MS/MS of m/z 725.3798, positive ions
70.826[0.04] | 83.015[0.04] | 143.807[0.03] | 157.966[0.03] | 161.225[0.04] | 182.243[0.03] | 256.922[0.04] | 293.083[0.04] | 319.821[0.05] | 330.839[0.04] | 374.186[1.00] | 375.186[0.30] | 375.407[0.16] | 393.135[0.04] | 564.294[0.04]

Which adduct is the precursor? [2M+Na]+
Neutral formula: C21H25N3O2
Predicted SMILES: O=C(COc1ccc2c(c1)CCC2)N1CCN(Cc2ccccn2)CC1
Instrument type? Bruker timsTOF Pro 2
Which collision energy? stepped 20/40/60 eV
Collision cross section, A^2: 284.0
